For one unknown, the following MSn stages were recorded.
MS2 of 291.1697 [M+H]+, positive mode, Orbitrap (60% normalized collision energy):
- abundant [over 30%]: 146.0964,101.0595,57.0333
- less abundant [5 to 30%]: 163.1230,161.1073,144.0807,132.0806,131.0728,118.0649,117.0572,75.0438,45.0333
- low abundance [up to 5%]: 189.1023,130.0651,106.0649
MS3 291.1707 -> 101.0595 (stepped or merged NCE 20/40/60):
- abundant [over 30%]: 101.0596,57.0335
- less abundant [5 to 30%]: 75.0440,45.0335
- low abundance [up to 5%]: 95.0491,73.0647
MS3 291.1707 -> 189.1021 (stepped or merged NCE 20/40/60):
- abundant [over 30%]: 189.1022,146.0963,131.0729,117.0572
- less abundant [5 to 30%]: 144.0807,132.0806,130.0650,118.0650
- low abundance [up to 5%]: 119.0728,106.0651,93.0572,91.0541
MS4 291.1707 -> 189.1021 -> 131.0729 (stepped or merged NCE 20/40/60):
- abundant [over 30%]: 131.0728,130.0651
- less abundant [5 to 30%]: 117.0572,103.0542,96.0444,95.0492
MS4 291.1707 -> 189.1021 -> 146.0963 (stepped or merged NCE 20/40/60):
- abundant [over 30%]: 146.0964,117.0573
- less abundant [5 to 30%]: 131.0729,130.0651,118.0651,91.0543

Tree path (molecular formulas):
C16H23N2O3+ -(C11H14N2O)-> C5H9O2+
C16H23N2O3+ -(C5H10O2)-> C11H13N2O+ -(C2H4NO)-> C9H9N+
C16H23N2O3+ -(C5H10O2)-> C11H13N2O+ -(CHNO)-> C10H12N+
FORMULA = C16H22N2O3
SMILES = CC1OCCOC1C(=O)N1CCC(c2ccccn2)CC1
